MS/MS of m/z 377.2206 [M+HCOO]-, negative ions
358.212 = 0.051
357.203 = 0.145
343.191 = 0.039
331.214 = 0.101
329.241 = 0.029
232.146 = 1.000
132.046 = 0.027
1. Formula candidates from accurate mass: C15H29FN4O3 (+0.1 ppm), C17H33ClN2O2 (-2.0 ppm), C18H28N4O2 (+3.5 ppm); 14 CHNOPSFCl formulas within 10 ppm
2. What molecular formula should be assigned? C18H28N4O2
3. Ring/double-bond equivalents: 7
4. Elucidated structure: C1CC(NC(=O)CCc2ccncc2)CCN1C(=O)NC(C)(C)C
5. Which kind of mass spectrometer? Bruker timsTOF Pro 2
6. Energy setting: stepped 20/40/60 eV
7. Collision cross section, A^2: 195.6
